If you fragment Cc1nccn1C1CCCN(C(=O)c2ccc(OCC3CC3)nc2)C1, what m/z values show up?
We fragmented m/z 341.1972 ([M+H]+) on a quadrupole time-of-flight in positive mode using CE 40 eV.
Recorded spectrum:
84.0805 5
94.0290 3
122.0240 100
176.0712 40
205.0977 6
Ion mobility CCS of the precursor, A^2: 194.2
